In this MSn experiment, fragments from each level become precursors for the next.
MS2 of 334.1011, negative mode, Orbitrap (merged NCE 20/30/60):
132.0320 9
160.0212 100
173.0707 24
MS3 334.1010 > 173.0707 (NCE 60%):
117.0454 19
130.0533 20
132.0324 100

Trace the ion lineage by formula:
C19H16N3OS- -(C9H7NS)-> C10H9N2O-
Which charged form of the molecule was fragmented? [M-H]-. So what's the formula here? C19H17N3OS. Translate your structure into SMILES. O=c1[nH]c2ccccc2n1CCCSc1cccc2cccnc12.
